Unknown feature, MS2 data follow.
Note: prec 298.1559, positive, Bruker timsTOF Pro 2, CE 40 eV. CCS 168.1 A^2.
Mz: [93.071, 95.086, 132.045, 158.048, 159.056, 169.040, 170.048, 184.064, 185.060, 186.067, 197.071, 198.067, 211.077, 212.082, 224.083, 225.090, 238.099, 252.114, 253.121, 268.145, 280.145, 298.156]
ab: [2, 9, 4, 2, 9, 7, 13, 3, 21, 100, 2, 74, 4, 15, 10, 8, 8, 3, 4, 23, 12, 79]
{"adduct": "[M+H]+", "precursor_ion": "C17H20N3O2+", "fragments": "268.145 C16H18N3O+, 198.067 C11H8N3O+, 186.067 C10H8N3O+", "neutral_losses": "CH2O (formaldehyde) to 268.145", "formula": "C17H19N3O2", "rdbe": "10", "groups": "alcohol, aniline nitrogen, benzene ring, piperidine, furan, pyrimidine", "smiles": "OCCC1CCCCN1c1ncnc2c1oc1ccccc12"}
